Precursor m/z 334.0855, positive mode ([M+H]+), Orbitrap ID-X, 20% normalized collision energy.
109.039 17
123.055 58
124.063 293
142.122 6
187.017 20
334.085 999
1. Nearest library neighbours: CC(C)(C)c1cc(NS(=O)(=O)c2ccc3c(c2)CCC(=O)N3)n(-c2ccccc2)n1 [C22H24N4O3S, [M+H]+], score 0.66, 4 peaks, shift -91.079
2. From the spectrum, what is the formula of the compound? C15H15N3O4S
3. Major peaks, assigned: 124.063 C6H8N2O+, 123.055 C6H7N2O+
4. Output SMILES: c1cc(S(=O)(=O)Nc2ccc(OC)nc2)cc2c1N(C)C(=O)C2
